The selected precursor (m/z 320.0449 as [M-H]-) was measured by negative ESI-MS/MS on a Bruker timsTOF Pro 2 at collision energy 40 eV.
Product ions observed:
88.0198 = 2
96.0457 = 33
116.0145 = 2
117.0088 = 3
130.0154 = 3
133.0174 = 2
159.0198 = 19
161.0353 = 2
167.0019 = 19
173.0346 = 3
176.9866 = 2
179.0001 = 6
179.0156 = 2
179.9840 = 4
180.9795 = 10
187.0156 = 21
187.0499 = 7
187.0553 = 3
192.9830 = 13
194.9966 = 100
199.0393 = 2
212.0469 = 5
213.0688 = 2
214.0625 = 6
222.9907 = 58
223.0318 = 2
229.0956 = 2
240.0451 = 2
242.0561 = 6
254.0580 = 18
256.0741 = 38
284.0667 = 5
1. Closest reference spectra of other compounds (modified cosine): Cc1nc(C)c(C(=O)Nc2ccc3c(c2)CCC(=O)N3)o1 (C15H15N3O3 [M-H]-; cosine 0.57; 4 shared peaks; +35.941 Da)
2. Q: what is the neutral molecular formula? C14H12ClN3O4
3. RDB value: 10
4. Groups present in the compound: amide; lactam; benzene ring; aryl chloride
5. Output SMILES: Cc1nc(C)c(C(=O)Nc2cc3c(cc2Cl)NC(=O)CO3)o1
